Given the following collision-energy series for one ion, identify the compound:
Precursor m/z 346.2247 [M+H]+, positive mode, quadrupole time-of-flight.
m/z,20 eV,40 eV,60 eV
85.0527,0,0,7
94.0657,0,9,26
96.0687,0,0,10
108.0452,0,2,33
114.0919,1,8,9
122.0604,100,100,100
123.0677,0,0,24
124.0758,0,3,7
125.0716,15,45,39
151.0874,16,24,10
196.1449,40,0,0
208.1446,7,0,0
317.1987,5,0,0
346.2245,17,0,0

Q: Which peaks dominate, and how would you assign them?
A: 196.1449 C10H18N3O+; 151.0874 C8H11N2O+; 125.0716 C6H9N2O+; 122.0604 C7H8NO+; 108.0452 C6H6NO+; 94.0657 C6H8N+
Q: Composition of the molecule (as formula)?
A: C18H27N5O2
Q: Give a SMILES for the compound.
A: CCN1CCOC(CNCc2ccc(OC)nc2)C1c1ccnn1C
